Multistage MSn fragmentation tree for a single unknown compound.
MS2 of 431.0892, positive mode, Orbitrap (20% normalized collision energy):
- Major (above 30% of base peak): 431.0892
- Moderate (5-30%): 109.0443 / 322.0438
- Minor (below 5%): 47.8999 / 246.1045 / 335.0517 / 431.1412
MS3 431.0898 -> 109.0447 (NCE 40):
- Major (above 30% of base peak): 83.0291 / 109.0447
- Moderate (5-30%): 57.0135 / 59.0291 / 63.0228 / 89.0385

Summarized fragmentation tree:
C21H20FN2O3S2+ -(C14H14N2O3S2)-> C7H6F+
ADDUCT	[M+H]+
FORMULA	C21H19FN2O3S2
SMILES	COc1ccc(-n2c(SCc3ccccc3F)nc3c(c2=O)SCC3)cc1OC
